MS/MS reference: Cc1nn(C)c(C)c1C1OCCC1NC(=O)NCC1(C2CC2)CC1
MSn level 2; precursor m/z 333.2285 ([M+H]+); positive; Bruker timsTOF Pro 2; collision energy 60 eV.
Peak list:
86.061/14 "C4H8NO+";109.078/62 "C6H9N2+";111.093/41 "C6H11N2+";120.082/8 "C8H10N+";123.093/100 "C7H11N2+";133.077/9 "C8H9N2+";135.093/10 "C8H11N2+";137.108/15 "C8H13N2+";145.077/10 "C9H9N2+";146.084/14 "C9H10N2+";148.090/9 "C8H10N3+";149.108/13 "C9H13N2+";151.115/20;161.109/13 "C10H13N2+";162.104/10 "C9H12N3+";166.135/10 "C9H16N3+"
